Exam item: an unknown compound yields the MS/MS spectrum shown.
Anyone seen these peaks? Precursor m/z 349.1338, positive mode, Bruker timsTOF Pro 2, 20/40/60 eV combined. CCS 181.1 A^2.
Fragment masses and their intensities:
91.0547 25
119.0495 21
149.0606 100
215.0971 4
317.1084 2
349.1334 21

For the [M+H]+ case the neutral comes to 349.1338 - 1.0073 = 348.1265 Da.
87 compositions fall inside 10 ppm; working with C16H20N4O3S (+2.6 ppm; RDBE 9).
Explaining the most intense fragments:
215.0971 C8H15N4OS+, loss of C8H6O2
149.0606 C9H9O2+, loss of C7H12N4OS
119.0495 C8H7O+, loss of C8H14N4O2S
91.0547 C7H7+, loss of C9H14N4O3S; benzyl/tropylium
Bond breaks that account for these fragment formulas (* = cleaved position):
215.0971 *CSc1nnc(N2CCOCC2)n1C
149.0606 *Cc1ccccc1C(=O)OC
119.0495 *Cc1ccccc1C(*)=O
91.0547 *Cc1ccccc1*
Final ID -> n1nc(SCc2ccccc2C(=O)OC)n(C)c1N1CCOCC1 | C16H20N4O3S
